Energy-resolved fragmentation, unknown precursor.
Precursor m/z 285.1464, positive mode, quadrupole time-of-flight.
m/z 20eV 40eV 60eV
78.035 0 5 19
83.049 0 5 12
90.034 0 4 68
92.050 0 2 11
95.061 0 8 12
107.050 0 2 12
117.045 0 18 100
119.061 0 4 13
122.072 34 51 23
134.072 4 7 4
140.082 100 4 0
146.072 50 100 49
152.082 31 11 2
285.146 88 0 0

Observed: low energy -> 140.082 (C6H10N3O+) base peak; high energy -> 117.045 (C7H5N2+) base peak.
1. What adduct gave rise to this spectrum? [M+H]+
2. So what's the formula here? C14H16N6O
3. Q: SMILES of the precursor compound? Cc1ccc(NCC2CCOC2c2ncn[nH]2)nc1C#N
